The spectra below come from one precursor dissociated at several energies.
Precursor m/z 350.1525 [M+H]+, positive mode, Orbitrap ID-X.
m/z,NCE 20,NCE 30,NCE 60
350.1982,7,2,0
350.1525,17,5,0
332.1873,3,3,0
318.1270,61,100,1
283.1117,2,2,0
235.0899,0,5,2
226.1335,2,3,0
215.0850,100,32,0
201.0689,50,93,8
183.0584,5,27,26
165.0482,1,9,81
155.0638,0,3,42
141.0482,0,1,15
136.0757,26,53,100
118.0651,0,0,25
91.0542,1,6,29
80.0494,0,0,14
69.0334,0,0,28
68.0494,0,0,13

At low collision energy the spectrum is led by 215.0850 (C9H15N2O2S+); at high energy, 136.0757 (C8H10NO+) takes over.
{"fragments": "318.1270 C16H20N3O2S+; 215.0850 C9H15N2O2S+; 201.0689 C8H13N2O2S+; 183.0584 C8H11N2OS+; 165.0482 C8H9N2S+; 155.0638 C7H11N2S+; 136.0757 C8H10NO+; 118.0651 C8H8N+", "formula": "C17H23N3O3S", "name": "methyl 5-isobutyl-2-{[4-(1H-pyrrol-1-yl)butanoyl]amino}-1,3-thiazole-4-carboxylate", "smiles": "c1ccn(CCCC(=O)Nc2nc(C(=O)OC)c(CC(C)C)s2)c1"}
